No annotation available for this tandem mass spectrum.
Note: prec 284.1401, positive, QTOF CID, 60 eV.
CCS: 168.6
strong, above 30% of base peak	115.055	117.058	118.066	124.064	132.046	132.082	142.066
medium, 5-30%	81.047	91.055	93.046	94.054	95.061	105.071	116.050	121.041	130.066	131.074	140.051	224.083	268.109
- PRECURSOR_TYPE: [M+H]+
- Identify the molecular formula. C16H17N3O2
- Structure, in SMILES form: CC1CN(C(=O)c2cnc3n2CCOC3)c2ccccc21
- Compound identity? 1-{5H,6H,8H-imidazo[2,1-c][1,4]oxazine-3-carbonyl}-3-methyl-2,3-dihydro-1H-indole
